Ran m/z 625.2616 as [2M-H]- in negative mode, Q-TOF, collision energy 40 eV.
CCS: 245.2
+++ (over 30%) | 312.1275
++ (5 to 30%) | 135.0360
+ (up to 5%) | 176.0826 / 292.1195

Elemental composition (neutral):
C16H16FN5O
Proposed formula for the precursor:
C32H31F2N10O2-
Hydrogen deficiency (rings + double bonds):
11
Connectivity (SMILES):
N#Cc1ccc(N2CCCC(NC(=O)c3cc[nH]n3)C2)c(F)c1
